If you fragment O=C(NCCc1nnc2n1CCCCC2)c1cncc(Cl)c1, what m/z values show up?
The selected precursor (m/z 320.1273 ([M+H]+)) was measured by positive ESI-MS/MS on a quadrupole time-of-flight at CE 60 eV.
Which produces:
(69.0452, 2) / (76.0185, 8) "C5H2N+" / (80.0500, 3) "C5H6N+" / (96.0564, 2) "C4H6N3+" / (108.0560, 35) "C5H6N3+" / (109.0639, 78) / (111.9952, 39) "C5H3ClN+" / (122.0717, 100) "C6H8N3+" / (135.0796, 3) / (136.0870, 10) "C7H10N3+" / (139.9906, 6) "C6H3ClNO+" / (148.0878, 4) / (149.0944, 3) / (150.1022, 3) "C8H12N3+" / (164.1185, 73) "C9H14N3+"
CCS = 179.0
